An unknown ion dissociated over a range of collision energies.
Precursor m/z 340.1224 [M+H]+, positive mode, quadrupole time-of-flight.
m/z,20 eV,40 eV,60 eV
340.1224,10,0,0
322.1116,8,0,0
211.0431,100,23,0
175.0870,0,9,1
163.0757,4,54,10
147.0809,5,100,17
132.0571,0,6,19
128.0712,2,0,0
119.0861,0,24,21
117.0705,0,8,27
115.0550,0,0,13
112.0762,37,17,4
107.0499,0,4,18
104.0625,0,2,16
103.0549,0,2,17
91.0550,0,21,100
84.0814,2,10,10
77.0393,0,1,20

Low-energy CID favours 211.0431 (C10H11O3S+), whereas high-energy CID favours 91.0550 (C7H7+).
Question: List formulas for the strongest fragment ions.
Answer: 211.0431 C10H11O3S+, 147.0809 C10H11O+, 132.0571 C9H8O+, 119.0861 C9H11+, 117.0705 C9H9+, 115.0550 C9H7+, 112.0762 C6H10NO+, 107.0499 C7H7O+
Question: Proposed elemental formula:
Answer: C16H21NO5S
Question: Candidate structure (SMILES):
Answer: CN(C1CC(C(=O)O)C1)S(=O)(=O)c1ccc2c(c1)CC(C)(C)O2
